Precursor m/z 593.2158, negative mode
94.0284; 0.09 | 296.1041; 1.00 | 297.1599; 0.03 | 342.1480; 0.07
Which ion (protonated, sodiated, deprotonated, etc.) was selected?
[2M-H]-
Exact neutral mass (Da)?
297.1113
Molecular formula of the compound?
C16H15N3O3
Note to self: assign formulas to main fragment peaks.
296.1041 C16H14N3O3-, 94.0284 C5H4NO-
From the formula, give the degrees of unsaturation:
11
Groups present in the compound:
amide; lactam; benzene ring; pyridine
Structure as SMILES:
O=C(Nc1ccc(N2CCCC2=O)cc1)c1ccc(O)nc1
MS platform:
Bruker timsTOF Pro 2
Energy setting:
20/40/60 eV combined
CCS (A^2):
248.2
